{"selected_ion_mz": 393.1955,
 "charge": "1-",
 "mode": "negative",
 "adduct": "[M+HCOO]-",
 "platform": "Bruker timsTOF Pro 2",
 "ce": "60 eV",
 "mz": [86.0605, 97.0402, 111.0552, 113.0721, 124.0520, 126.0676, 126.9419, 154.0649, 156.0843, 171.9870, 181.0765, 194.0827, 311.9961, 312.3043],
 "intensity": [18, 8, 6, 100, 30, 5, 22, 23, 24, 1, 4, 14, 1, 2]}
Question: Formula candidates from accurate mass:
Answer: C18H25FN4O2 (+3.3 ppm), C18H34ClO2P (-3.4 ppm), C21H24N4O (+6.6 ppm); 31 CHNOPSFCl formulas within 10 ppm
Question: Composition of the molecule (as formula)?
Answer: C18H25FN4O2
Question: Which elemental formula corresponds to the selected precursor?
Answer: C19H26FN4O4-
Question: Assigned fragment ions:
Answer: 154.0649 C11H8N-, 124.0520 C5H6N3O-, 113.0721 C5H9N2O-
Question: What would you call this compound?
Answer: 2-({[2-(1,6-dimethyl-1H-indol-3-yl)ethyl]carbamoyl}amino)-N-(2-fluoroethyl)propanamide
Question: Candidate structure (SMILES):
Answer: Cc1ccc2c(CCNC(=O)NC(C)C(=O)NCCF)cn(C)c2c1
